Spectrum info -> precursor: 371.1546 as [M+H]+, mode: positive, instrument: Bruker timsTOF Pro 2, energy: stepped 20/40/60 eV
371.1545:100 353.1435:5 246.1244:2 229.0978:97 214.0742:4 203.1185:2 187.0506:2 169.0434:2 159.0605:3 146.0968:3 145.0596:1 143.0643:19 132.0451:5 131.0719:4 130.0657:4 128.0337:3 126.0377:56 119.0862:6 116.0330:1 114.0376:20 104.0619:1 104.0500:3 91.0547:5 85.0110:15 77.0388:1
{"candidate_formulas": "C19H22N4O2S (+2.6 ppm), C26H23Cl (-4.1 ppm), C19H27FO2S2 (+9.9 ppm); 91 CHNOPSFCl formulas within 10 ppm", "formula": "C19H22N4O2S", "groups": "amide, benzene ring, pyrazole, thiazole", "smiles": "Cc1nc(CCNC(=O)c2nn(-c3cccc(C(C)C)c3)cc2O)cs1"}
